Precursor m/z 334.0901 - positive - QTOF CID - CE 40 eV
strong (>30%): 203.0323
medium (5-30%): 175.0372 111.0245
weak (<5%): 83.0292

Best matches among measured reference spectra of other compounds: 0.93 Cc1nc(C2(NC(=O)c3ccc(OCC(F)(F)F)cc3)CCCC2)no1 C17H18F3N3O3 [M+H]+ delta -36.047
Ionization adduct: [M+H]+
Formula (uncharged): C14H14F3NO5
Fragmentation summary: 203.0323 C9H6F3O2+, 175.0372 C8H6F3O+
Name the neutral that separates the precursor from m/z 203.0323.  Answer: C5H9NO3
IHD? 7
Annotated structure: O=C(O)C1CN(C(=O)c2ccc(OCC(F)(F)F)cc2)CCO1
